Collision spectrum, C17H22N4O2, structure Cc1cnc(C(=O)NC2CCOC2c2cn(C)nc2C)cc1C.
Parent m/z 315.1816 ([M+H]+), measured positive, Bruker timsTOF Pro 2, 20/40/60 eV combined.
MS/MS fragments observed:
strong (>30%): 106.066 [C7H8N+] 219.114 [C12H15N2O2+] 297.172 [C17H21N4O+]
medium (5-30%): 77.039 [C6H5+] 79.055 109.077 [C6H9N2+] 134.061 [C8H8NO+] 135.092 [C8H11N2+] 137.072 [C7H9N2O+] 147.093 [C9H11N2+] 164.119 [C9H14N3+] 201.103 [C12H13N2O+] 244.145 279.162 [C17H19N4+] 285.172 [C16H21N4O+] 315.182 [C17H23N4O2+]
weak (<5%): 123.092 [C7H11N2+] 124.076 [C7H10NO+] 151.088 [C8H11N2O+]
